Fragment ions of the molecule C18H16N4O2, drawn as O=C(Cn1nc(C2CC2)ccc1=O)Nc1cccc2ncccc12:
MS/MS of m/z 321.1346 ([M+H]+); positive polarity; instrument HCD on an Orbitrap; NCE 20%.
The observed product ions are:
**large** 145.076 [C9H9N2+] 321.135 [C18H17N4O2+]
**medium** 149.071 [C8H9N2O+] 177.066 [C9H9N2O2+]
**small** 185.071 [C11H9N2O+]
